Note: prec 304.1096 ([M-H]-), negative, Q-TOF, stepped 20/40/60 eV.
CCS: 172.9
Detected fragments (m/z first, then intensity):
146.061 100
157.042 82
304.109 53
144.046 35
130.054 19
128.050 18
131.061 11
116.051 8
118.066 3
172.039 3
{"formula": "C18H15N3O2", "smiles": "O=C1CC(C(=O)Nc2ccc3[nH]ccc3c2)c2ccccc2N1", "name": "N-(1H-indol-5-yl)-2-oxo-1,2,3,4-tetrahydroquinoline-4-carboxamide"}
